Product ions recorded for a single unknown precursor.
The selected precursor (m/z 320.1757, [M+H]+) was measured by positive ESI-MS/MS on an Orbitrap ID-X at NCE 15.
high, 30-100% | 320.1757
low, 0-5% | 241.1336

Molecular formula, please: C20H21N3O. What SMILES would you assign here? CC1(C)CC(=O)C2=C(C1)Nc1ccccc1NC2c1ccccn1.
